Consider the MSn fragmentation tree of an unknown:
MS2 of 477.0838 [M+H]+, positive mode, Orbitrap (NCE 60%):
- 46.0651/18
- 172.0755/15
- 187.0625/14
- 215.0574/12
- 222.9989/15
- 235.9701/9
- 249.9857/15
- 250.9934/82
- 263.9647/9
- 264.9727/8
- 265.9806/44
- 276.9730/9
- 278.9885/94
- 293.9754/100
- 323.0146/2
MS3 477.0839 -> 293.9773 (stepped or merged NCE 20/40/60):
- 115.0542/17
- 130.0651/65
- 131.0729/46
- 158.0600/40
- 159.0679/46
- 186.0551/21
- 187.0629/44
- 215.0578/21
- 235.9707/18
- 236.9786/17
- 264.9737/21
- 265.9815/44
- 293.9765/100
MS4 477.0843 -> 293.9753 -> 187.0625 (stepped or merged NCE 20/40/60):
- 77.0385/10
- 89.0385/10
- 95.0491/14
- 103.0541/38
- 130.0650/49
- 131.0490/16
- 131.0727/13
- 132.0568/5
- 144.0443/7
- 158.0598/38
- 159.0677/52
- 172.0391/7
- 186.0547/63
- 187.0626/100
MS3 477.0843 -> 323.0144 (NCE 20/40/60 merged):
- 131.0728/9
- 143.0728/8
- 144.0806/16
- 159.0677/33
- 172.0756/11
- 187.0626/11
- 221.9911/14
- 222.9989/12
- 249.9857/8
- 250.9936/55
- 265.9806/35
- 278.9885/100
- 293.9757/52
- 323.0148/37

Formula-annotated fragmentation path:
C22H26BrN2O3S+ -(C10H17NS)-> C12H9BrNO3+
1. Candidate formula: C22H25BrN2O3S
2. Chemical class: Indoles and derivatives / Indolecarboxylic acids and derivatives
3. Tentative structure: CCOC(=O)c1c(CSc2ccccc2)n(C)c2cc(Br)c(O)c(CN(C)C)c12
4. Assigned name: Arbidol
